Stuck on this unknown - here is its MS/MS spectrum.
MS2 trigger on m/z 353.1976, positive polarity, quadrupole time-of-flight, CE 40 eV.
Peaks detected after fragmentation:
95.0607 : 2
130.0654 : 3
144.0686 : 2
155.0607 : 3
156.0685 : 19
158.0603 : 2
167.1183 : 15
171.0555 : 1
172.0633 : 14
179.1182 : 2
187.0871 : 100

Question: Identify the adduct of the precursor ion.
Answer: [M+H]+
Question: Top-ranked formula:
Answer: C20H24N4O2
Question: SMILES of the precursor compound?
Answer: c1ccc(OC)c2ccnc(NCC3CCCOC3c3ccnn3C)c12
